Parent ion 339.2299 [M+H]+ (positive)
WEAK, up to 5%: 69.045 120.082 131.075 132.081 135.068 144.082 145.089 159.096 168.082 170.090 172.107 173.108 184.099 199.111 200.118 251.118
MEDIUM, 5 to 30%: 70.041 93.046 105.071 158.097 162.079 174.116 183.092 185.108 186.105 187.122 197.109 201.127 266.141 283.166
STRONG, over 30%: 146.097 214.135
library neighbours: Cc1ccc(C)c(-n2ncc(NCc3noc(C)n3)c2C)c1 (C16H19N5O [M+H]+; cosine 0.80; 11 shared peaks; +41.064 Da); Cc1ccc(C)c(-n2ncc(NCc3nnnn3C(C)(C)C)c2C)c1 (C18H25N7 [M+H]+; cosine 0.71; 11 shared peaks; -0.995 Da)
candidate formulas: C16H35O5P (+1.2 ppm), C19H26N6 (+2.2 ppm), C18H31ClN4 (-3.3 ppm), C14H32FN4O2P (-6.1 ppm); 24 CHNOPSFCl formulas within 10 ppm
formula: C19H26N6
fragments: 214.135 C13H16N3+; 201.127 C12H15N3+; 197.109 C13H13N2+; 186.105 C11H12N3+; 185.108 C12H13N2+
smiles: n1(-c2cc(C)ccc2C)ncc(NCc2ncnn2C(C)(C)C)c1C
instrument: Bruker timsTOF Pro 2
collision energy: 40 eV
ccs: 190.0
